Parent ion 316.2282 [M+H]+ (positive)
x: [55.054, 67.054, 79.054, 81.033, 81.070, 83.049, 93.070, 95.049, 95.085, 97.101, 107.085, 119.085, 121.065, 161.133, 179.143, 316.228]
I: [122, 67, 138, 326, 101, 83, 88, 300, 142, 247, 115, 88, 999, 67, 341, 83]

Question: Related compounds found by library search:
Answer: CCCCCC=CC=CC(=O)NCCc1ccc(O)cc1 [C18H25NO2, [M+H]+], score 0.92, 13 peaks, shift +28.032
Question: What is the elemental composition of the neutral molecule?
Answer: C20H29NO2
Question: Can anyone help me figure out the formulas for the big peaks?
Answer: 179.143 C12H19O+, 121.065 C8H9O+, 97.101 C7H13+, 95.049 C6H7O+, 81.033 C5H5O+
Question: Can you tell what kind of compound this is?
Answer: Benzenoids > Phenols > 1-hydroxy-2-unsubstituted benzenoids
Question: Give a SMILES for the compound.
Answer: CCCCCCCC=CC=CC(=O)NCCc1ccc(O)cc1
Question: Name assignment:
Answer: (2E,4E)-N-[2-(4-hydroxyphenyl)ethyl]dodeca-2,4-dienamide
Question: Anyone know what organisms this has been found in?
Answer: Anacyclus pyrethrum
Question: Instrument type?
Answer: Orbitrap ID-X
Question: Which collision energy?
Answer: NCE 30%
